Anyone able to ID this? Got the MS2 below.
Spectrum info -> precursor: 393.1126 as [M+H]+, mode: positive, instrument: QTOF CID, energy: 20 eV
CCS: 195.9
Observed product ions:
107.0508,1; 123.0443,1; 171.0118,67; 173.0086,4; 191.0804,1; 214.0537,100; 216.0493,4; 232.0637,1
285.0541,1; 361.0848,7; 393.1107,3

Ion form [M+H]+; neutral M computed as 393.1126 - 1.0073 = 392.1053.
Searched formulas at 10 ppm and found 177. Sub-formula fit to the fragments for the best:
C15H21FN2O7S -0.1 ppm, 100%
C19H16N6O2S -0.6 ppm, 100%
C11H20N8O4S2 +1.1 ppm, 100%
C18H20N2O6S +2.8 ppm, 100%
Both C18H20N2O6S and C19H16N6O2S account for the product ions equally. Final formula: C18H20N2O6S (+2.8 ppm, RDBE 10).
Top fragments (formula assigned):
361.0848 C17H17N2O5S+, loss of methanol (CH4O)
214.0537 C9H12NO3S+, loss of C9H9NO3
171.0118 C7H7O3S+, loss of C11H14N2O3
Assigned: methyl 4-[2-(N-methyl-4-methoxybenzenesulfonamido)acetamido]benzoate / C18H20N2O6S / c1cc(NC(=O)CN(C)S(=O)(=O)c2ccc(OC)cc2)ccc1C(=O)OC
